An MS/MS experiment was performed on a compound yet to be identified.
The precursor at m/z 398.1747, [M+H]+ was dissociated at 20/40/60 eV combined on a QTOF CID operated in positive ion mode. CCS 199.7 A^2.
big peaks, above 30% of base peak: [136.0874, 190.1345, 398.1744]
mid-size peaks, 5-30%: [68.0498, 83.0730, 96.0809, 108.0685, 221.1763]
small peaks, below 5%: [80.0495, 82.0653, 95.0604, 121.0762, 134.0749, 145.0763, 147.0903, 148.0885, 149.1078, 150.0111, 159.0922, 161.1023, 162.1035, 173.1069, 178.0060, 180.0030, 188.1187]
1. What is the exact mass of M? 397.1669
2. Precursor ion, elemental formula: C21H25ClN5O+
3. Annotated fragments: 221.1763 C12H21N4+; 190.1345 C11H16N3+; 136.0874 C7H10N3+; 108.0685 C6H8N2+; 96.0809 C6H10N+; 83.0730 C5H9N+; 82.0653 C5H8N+; 68.0498 C4H6N+
4. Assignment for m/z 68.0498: C4H6N+
5. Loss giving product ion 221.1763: C9H4ClNO
6. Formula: C21H24ClN5O
7. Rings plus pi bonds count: 12
8. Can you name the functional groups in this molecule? amide, tertiary amine, benzene ring, indole, piperidine, pyrimidine, aryl chloride
9. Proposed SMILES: Cc1cc(CN2CCC(N(C)C(=O)c3[nH]c4ccccc4c3Cl)CC2)ncn1
